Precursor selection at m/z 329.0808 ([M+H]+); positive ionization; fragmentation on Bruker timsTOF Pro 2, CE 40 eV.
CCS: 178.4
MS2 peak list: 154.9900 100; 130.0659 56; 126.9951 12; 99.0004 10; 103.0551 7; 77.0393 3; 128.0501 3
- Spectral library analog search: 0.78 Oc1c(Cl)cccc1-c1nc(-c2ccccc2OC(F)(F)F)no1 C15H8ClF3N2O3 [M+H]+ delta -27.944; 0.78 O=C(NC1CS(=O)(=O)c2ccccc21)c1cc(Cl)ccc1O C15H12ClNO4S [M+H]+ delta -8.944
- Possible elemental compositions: C16H13ClN4O2 (+2.5 ppm), C14H14F6S (+4.5 ppm), C13H17ClN4O2S (-7.8 ppm); 94 CHNOPSFCl formulas within 10 ppm
- Anyone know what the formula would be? C16H13ClN4O2
- Can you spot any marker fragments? 77.0393 = phenyl
- Proposed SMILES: O=C(NCc1cn(-c2ccccc2)nn1)c1ccc(O)c(Cl)c1
